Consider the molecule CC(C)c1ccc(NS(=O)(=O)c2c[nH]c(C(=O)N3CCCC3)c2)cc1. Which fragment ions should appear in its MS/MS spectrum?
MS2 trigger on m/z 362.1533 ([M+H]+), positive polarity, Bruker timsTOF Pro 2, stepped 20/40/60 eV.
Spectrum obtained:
- 70.065 | 11;
- 72.081 | 23;
- 91.054 | 6;
- 94.029 | 19;
- 98.060 | 23;
- 107.086 | 5;
- 119.073 | 8;
- 120.081 | 35;
- 134.097 | 20;
- 135.103 | 13;
- 164.095 | 40;
- 165.102 | 33;
- 179.082 | 13;
- 227.049 | 30;
- 320.106 | 19;
- 362.154 | 100
CCS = 191.4
